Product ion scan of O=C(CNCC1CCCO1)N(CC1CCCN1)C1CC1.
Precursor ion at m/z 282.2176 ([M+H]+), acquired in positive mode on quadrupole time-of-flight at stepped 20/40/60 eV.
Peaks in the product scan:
264.2075[1000]
282.2174[902]
181.1337[731]
112.0752[697]
84.0813[496]
114.0920[437]
70.0651[409]
151.1246[339]
141.1396[283]
225.1563[77]
154.1253[65]
110.0971[57]
153.1383[50]
182.1158[48]
83.0483[41]
82.0650[38]
156.1361[38]
108.0813[32]
86.0958[31]
Ion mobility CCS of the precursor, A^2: 169.1
